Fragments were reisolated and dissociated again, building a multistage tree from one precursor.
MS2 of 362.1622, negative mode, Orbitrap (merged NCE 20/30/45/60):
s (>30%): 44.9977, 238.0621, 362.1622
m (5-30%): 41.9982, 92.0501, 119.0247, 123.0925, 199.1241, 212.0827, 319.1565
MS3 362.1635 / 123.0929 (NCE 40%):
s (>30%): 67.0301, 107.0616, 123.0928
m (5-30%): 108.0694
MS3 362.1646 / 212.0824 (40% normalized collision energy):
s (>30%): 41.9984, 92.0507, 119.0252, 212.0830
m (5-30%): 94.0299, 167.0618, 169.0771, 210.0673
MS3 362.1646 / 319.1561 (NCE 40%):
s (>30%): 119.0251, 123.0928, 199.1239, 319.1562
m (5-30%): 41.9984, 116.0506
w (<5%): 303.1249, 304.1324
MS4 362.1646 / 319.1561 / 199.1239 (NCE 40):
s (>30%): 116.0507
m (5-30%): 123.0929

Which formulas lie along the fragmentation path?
C20H20N5O2-, minus C13H9N3O2 gives C7H11N2-
C20H20N5O2-, minus C8H10N2O gives C12H10N3O-
C20H20N5O2-, minus CHNO gives C19H19N4O-
1. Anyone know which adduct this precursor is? [M-H]-
2. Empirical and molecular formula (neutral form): C20H21N5O2
3. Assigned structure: CC(C)(C)c1cc(C(=O)Nc2cccc(C(=O)Nc3ccncc3)c2)n[nH]1
